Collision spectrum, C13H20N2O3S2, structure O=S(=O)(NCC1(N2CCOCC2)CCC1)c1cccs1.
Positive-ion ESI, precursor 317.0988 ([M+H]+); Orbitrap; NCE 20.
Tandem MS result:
peakList:
- [317.0992, 100, "C13H21N2O3S2+"]
- [88.0755, 10, "C4H10NO+"]
- [146.9569, 8, "C4H3O2S2+"]
- [230.0306, 7, "C9H12NO2S2+"]
- [154.1225, 5, "C9H16NO+"]
- [166.0685, 4]
